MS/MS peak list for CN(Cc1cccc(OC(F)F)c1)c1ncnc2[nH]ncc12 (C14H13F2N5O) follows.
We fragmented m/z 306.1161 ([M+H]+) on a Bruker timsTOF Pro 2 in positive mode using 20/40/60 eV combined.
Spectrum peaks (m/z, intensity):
over 30% | 306.1164	157.0467	109.0451
5 to 30% | 107.0495	83.0293	148.0625	77.0386
up to 5% | 239.1168	238.1093	79.0541
